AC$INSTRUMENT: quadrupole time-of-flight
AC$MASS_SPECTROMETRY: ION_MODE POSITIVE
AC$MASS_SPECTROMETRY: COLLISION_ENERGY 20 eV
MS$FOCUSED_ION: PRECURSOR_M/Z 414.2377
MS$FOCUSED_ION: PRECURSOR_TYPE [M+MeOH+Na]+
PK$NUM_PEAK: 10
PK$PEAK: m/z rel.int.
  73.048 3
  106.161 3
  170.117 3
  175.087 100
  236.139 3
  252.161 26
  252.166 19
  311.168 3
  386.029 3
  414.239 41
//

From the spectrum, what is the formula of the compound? C20H29N3O3. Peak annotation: 175.087 C10H11N2O+. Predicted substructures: amide; tertiary amine; benzene ring; morpholine. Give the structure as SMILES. CNC(=O)c1cccc(CCNC(=O)C2COCCN2C2CCCC2)c1. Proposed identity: 4-cyclopentyl-N-{2-[3-(methylcarbamoyl)phenyl]ethyl}morpholine-3-carboxamide.
